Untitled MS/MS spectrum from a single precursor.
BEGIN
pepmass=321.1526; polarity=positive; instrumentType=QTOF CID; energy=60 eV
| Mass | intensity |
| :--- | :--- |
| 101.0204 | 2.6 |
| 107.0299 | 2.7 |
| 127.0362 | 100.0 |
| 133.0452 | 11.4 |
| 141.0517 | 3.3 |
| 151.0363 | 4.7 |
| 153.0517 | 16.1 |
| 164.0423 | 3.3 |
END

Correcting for [M+H]+, the parent compound comes out at 321.1526 - 1.0073 = 320.1453 Da.
Mass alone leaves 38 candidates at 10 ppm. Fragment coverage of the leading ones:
C16H18F2N4O +1.4 ppm, 98%
C10H20N6O6 +2.8 ppm, 88%
C9H15F3N10 +6.2 ppm, 98%
C13H22F2N4OS -9.1 ppm, 89%
Tied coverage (C16H18F2N4O / C9H15F3N10). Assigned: C16H18F2N4O | +1.4 ppm | RDBE 9
Assign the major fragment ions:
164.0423 C10H6F2+, loss of C6H13N4O
153.0517 C9H7F2+, loss of C7H12N4O
151.0363 C9H5F2+, loss of C7H14N4O
133.0452 C9H6F+, loss of C7H13FN4O
127.0362 C7H5F2+, loss of C9H14N4O
Portions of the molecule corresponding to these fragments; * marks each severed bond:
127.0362 *C(*)c1cc(F)ccc1F
Formula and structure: C16H18F2N4O; O=C(CCn1ccnn1)N1CCCC(c2cc(F)ccc2F)C1
